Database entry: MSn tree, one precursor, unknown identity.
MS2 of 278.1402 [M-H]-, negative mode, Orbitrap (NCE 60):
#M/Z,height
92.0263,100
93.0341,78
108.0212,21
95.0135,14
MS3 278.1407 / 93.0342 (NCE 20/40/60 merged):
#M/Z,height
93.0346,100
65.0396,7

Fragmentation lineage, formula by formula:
C15H20NO4-, minus C9H15NO3 gives C6H5O-
Q: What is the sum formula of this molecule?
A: C15H21NO4
Q: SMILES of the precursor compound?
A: CCC1COCCN1CCOc1cccc(C(=O)O)c1
